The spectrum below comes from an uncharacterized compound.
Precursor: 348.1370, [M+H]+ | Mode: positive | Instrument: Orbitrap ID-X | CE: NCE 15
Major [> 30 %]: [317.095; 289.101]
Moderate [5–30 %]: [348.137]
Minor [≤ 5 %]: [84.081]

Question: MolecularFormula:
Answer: C17H21N3O3S
Question: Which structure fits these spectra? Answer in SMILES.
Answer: CNC(=O)C1CCCCN1C(=O)Cc1nc(-c2ccsc2)oc1C
